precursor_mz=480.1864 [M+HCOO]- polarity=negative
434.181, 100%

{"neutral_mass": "435.1882", "candidate_formulas": "C21H24F3N5O2 (0.0 ppm), C20H35Cl2N3OS (+0.9 ppm), C19H35ClN3O2PS (+1.3 ppm); 70 CHNOPSFCl formulas within 5 ppm", "formula": "C21H24F3N5O2", "fragments": "434.181 C21H23F3N5O2-", "neutral_losses": "CH2O2 (formic acid from the adduct) to 434.181", "smiles": "Cn1c(CNC(=O)C2CCC2)nc2c1CN(C(=O)Nc1ccc(C(F)(F)F)cc1)CC2", "instrument": "Orbitrap ID-X", "collision_energy": "NCE 20%"}
